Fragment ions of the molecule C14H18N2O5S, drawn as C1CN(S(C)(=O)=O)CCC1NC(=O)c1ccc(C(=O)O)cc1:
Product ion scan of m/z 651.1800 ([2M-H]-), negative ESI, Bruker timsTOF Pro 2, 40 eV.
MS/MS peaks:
strong: m/z 325.086
medium: m/z 203.119, 281.096
weak: m/z 174.092
CCS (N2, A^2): 253.2
